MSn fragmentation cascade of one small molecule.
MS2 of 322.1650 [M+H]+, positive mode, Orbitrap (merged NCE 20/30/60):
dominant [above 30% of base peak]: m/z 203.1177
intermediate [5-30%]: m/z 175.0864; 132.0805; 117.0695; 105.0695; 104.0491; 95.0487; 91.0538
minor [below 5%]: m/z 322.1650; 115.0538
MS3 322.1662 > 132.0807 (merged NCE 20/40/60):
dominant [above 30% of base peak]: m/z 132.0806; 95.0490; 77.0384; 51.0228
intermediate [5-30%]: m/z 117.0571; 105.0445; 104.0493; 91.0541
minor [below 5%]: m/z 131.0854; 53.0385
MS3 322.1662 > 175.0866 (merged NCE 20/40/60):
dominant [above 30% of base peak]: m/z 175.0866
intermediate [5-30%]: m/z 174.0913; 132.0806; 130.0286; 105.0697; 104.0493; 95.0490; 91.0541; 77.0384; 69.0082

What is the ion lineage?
C18H20N5O+ -(C9H10N4O)-> C9H10N+
C18H20N5O+ -(C8H9N3)-> C10H11N2O+
Chemical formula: C18H19N5O. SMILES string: CCC(=NNC(=O)CCn1nnc2ccccc21)c1ccccc1.
